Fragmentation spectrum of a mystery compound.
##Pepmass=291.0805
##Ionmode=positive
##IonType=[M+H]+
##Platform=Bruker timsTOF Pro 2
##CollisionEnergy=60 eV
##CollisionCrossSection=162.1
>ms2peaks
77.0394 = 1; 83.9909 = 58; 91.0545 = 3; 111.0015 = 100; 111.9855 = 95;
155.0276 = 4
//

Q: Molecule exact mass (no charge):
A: 290.0725
Q: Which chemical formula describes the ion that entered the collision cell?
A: C14H15N2O3S+
Q: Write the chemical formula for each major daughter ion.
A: 111.9855 C4H2NOS+; 111.0015 C4H3N2S+; 83.9909 C3H2NS+
Q: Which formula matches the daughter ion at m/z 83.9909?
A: C3H2NS+
Q: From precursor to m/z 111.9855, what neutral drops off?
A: C10H13NO2
Q: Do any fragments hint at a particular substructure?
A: 91.0545 = benzyl/tropylium
Q: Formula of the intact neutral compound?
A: C14H14N2O3S
Q: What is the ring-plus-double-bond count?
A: 9
Q: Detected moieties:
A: amide; alcohol; benzene ring; thiazole
Q: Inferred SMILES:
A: O=C(c1cscn1)N1CCOc2ccccc2C1CO
